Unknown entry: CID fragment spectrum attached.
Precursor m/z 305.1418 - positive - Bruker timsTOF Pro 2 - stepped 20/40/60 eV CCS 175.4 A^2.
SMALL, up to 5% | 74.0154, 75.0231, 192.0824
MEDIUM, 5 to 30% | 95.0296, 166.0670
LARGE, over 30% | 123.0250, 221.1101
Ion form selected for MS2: [M+H]+
What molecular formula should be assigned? C15H17FN4O2
Predicted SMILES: Cc1noc(CN2CCN(C(=O)c3ccc(F)cc3)CC2)n1
